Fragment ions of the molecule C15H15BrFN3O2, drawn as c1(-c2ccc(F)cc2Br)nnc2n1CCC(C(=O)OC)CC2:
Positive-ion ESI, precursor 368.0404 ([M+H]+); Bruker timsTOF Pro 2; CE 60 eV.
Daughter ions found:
121.033 9
136.043 8
199.951 100
214.079 13 C12H9FN3+
241.973 7 C8H6BrFN3+
253.973 15 C9H6BrFN3+
254.980 7
267.989 11 C10H8BrFN3+
279.989 8 C11H8BrFN3+
291.989 22 C12H8BrFN3+
308.020 19 C13H12BrFN3+
CCS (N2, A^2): 171.5
